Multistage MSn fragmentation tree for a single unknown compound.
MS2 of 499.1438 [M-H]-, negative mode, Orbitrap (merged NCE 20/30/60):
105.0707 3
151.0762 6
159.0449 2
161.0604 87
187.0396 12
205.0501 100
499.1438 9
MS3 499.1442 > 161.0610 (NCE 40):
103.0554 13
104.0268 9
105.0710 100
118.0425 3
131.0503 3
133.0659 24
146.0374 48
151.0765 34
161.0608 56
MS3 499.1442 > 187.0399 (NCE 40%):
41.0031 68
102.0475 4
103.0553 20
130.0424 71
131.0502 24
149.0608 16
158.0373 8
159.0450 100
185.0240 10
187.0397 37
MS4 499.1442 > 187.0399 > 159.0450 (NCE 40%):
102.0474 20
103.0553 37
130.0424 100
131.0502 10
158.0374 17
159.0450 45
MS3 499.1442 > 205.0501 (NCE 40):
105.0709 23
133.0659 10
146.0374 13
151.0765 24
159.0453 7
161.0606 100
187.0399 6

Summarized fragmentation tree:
C22H27O13- -(C12H18O11)-> C10H9O2-
C22H27O13- -(C11H20O10)-> C11H7O3- -(CO)-> C10H7O2-
C22H27O13- -(C11H18O9)-> C11H9O4-
Which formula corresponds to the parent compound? C22H28O13. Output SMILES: O=C(O)CCc1cc2ccoc2cc1OC1OC(COC2OCC(O)(CO)C2O)C(O)C(O)C1O.
